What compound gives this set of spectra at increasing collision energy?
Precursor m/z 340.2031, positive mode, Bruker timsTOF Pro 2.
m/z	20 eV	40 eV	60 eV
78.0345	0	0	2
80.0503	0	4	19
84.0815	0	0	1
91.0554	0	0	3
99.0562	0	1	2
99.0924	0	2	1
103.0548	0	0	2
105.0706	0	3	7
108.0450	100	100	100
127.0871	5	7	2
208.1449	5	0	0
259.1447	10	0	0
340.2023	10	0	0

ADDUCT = [M+H]+
FRAGMENTS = 108.0450 C6H6NO+, 80.0503 C5H6N+
FORMULA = C20H25N3O2
SMILES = O=C(c1cccn1C)N1CCCN(C(=O)CCc2ccccc2)CC1
